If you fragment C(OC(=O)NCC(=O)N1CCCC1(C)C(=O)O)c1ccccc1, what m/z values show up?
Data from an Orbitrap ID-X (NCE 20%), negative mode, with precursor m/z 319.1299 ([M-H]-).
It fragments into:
(41.998 16) CNO-
(128.071 5) C6H10NO2-
(167.082 22) C8H11N2O2-
(211.071 100) C9H11N2O4-
(319.129 9) C16H19N2O5-
